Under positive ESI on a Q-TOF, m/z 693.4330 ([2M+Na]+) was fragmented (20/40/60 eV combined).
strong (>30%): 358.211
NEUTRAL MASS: 335.2209
FORMULA: C18H29N3O3
SMILES: N(CC1CC1)C(=O)C1CCCN(C(=O)C2(N3CCOCC3)CC2)C1
